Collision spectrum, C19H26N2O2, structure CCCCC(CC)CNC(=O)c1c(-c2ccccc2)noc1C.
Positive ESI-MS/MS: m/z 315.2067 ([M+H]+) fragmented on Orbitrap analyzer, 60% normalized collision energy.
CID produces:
strong (>30%): 144.0439
medium (5-30%): 43.0176 95.0487 116.0490
weak (<5%): 57.0696 77.0384 105.0443 139.0498
